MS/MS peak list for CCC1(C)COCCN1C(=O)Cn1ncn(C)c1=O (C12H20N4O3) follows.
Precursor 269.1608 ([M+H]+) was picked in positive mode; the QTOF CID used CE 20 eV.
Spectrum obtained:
"72.045","12" <C3H6NO+>
"99.055","8"
"112.051","13" <C4H6N3O+>
"112.112","10" <C7H14N+>
"140.082","4"
"183.088","100" <C7H11N4O2+>
"184.071","3" <C7H10N3O3+>
"201.099","2" <C7H13N4O3+>
"269.161","9" <C12H21N4O3+>
